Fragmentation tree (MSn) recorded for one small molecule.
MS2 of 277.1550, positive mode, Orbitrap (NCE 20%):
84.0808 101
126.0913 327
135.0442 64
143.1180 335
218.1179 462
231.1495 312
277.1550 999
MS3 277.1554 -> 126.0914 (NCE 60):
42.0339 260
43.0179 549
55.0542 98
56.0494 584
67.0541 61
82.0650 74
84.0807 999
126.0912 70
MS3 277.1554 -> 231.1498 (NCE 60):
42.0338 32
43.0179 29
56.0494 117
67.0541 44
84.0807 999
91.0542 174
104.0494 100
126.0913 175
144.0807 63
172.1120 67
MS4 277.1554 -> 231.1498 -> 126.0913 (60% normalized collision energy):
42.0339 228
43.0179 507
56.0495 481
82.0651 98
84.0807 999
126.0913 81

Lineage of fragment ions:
C15H21N2O3+ -(C8H9NO2)-> C7H12NO+
C15H21N2O3+ -(CH2O2)-> C14H19N2O+ -(C7H7N)-> C7H12NO+
Question: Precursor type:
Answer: [M+H]+
Question: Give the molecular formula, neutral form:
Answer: C15H20N2O3
Question: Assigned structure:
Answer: CC(=O)NC1CCCN(C(C(=O)O)c2ccccc2)C1
